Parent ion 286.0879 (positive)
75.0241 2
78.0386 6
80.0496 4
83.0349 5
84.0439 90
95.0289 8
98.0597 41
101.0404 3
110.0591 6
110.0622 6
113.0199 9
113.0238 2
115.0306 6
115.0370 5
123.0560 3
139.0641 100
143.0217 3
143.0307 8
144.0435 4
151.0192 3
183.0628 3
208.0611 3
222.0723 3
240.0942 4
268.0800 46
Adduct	[M+H]+
Formula	C13H13F2NO4
Neutral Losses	H2O (water) to 268.0800
Smiles	O=C(COc1ccc(F)cc1F)NC1CC(C(=O)O)C1
Instrument	Bruker timsTOF Pro 2
Collision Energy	20/40/60 eV combined
Ccs	161.4
